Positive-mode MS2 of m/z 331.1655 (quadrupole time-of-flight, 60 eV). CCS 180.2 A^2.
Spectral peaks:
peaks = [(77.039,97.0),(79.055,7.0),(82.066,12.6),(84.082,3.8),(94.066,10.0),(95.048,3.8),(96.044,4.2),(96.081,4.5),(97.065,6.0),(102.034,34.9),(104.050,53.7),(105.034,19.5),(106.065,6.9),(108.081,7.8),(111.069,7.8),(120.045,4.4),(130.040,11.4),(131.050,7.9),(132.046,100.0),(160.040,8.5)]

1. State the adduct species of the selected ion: [M+H]+
2. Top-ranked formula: C18H22N2O4
3. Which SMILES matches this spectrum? C1CC2(CCO1)CN(C(=O)Cc1noc3ccccc13)CC(C)O2
